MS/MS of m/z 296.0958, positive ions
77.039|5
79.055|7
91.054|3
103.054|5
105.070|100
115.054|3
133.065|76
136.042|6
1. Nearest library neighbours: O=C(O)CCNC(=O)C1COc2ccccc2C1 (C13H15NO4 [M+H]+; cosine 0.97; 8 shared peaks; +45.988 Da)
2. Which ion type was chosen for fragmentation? [M+H]+
3. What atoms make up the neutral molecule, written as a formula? C14H17NO4S
4. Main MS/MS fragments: 136.042 C4H10NO2S+; 133.065 C9H9O+; 105.070 C8H9+; 79.055 C6H7+; 77.039 C6H5+
5. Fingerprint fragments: 91.054 = benzyl/tropylium; 77.039 = phenyl
6. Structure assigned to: 4-(3,4-dihydro-2H-1-benzopyran-3-carbonyl)-1lambda6-thiomorpholine-1,1-dione
7. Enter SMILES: O=C(C1COc2ccccc2C1)N1CCS(=O)(=O)CC1
8. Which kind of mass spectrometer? Bruker timsTOF Pro 2
9. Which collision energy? 40 eV
10. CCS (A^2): 165.7
